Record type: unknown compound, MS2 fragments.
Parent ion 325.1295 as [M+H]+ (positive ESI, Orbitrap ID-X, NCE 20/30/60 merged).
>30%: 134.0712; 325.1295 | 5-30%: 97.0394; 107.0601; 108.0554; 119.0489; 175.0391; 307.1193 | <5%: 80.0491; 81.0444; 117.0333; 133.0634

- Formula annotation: C17H16N4O3
- Inferred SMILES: c1c(C(=O)NC2CN(c3cnccn3)C2)oc2c(OC)cccc12
